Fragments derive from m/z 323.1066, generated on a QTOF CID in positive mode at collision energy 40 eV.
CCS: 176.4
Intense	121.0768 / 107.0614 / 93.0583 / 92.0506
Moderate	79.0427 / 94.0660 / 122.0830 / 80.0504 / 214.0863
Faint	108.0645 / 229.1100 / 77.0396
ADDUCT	[M+H]+
FORMULA	C15H18N2O4S
GROUPS	methoxy; sulfonamide; benzene ring; pyridine
SMILES	COc1ccc(OC)c(S(=O)(=O)N(C)Cc2cccnc2)c1
